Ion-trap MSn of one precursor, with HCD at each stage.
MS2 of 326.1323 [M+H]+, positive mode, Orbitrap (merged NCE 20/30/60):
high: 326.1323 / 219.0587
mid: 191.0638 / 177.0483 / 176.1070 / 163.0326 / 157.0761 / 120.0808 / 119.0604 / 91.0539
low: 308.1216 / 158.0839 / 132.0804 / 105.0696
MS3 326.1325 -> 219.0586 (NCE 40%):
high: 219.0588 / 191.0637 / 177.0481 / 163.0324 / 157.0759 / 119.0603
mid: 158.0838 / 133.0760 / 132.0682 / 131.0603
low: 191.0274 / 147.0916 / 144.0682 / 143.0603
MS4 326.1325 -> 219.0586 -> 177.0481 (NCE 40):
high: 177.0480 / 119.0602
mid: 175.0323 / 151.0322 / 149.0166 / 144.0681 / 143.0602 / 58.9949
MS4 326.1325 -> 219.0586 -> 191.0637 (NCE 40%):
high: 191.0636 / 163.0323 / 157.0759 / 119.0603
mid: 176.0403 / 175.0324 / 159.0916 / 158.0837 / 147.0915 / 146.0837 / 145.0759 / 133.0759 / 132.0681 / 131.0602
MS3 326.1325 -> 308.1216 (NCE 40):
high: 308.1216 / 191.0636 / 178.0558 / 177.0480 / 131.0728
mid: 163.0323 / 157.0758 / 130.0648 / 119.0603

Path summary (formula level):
C18H20N3OS+ -(C7H9N)-> C11H11N2OS+ -(C2H2O)-> C9H9N2S+
C18H20N3OS+ -(C7H9N)-> C11H11N2OS+ -(CO)-> C10H11N2S+
C18H20N3OS+ -(H2O)-> C18H18N3S+
1. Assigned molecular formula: C18H19N3OS
2. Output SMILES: S(CC(=O)Nc1ccc(C)cc1)c1nc2ccccc2n1CC
